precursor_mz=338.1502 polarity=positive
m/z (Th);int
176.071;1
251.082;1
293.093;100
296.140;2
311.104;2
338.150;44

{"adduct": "[M+H]+", "candidate_formulas": "C19H19N3O3 (+0.8 ppm), C8H22ClF2N7O3 (-3.4 ppm), C14H28ClN3S2 (+4.8 ppm); 50 CHNOPSFCl formulas within 10 ppm", "formula": "C19H19N3O3", "fragments": "293.093 C17H13N2O3+", "smiles": "c1ccc(C(=O)N(C)C)cc1C(=O)Nc1ccc2c(c1)NC(=O)CC2", "instrument": "Bruker timsTOF Pro 2", "collision_energy": "20 eV", "ccs": "174.2"}
